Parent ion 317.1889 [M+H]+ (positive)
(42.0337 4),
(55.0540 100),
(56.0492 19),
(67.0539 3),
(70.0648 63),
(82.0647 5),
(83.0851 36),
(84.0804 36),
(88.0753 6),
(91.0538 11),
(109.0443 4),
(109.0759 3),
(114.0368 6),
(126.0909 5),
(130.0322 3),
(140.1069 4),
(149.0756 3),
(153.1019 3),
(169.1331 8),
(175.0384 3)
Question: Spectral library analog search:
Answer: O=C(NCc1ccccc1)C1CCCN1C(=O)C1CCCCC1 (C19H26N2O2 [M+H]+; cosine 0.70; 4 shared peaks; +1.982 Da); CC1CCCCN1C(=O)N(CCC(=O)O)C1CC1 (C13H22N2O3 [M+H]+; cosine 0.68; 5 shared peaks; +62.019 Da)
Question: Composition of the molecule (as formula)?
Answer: C15H28N2O3S
Question: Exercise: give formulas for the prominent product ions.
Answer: 169.1331 C9H17N2O+; 91.0538 C7H7+; 88.0753 C4H10NO+; 84.0804 C5H10N+; 83.0851 C6H11+; 70.0648 C4H8N+; 56.0492 C3H6N+; 55.0540 C4H7+
Question: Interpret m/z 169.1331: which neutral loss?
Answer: C6H12O2S
Question: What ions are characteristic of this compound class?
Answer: 84.0804 = tetrahydropyridinium (piperidine type)
Question: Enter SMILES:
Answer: O=S(=O)(C1CCCCC1)N1CCC(N2CCOCC2)CC1
Question: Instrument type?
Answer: Orbitrap ID-X
Question: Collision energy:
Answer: NCE 60%
